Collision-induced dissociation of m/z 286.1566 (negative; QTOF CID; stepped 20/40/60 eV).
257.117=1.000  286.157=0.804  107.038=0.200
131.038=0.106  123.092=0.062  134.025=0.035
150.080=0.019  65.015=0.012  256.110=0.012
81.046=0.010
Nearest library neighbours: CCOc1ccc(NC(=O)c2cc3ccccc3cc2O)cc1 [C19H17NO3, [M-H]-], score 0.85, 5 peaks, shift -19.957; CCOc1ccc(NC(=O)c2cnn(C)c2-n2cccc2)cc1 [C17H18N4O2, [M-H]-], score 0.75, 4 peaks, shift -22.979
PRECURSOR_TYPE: [M-H]-
Elemental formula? C16H21N3O2
Which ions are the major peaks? 257.117 C14H15N3O2-; 134.025 C7H4NO2-; 131.038 C8H5NO-; 123.092 C7H11N2-; 107.038 C6H5NO-
Which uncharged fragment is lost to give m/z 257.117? C2H5
Double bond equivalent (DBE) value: 8
Annotated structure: CCOc1ccc(NC(=O)c2cc(CC(C)C)n[nH]2)cc1
